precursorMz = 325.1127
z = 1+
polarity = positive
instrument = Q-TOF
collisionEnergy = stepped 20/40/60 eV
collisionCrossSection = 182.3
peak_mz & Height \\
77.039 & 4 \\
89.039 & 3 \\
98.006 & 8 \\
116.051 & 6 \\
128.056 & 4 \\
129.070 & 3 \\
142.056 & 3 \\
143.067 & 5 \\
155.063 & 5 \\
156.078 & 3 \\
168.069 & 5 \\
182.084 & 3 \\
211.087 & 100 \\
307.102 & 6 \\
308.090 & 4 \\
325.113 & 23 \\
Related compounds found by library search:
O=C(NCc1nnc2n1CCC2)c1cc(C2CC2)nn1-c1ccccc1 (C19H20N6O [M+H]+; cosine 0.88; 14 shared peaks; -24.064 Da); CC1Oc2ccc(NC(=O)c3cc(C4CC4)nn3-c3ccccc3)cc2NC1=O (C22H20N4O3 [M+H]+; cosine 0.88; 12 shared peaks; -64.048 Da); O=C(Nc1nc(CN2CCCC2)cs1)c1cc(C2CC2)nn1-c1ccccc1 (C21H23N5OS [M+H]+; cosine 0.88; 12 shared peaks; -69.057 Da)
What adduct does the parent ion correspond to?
[M+H]+
What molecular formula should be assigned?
C17H16N4OS
Fragment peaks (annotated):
307.102 C17H15N4S+; 211.087 C13H11N2O+; 182.084 C12H10N2+; 168.069 C11H8N2+; 98.006 C4H4NS+; 77.039 C6H5+
Are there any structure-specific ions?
77.039 = phenyl
Can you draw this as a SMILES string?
O=C(NCc1nccs1)c1cc(C2CC2)nn1-c1ccccc1
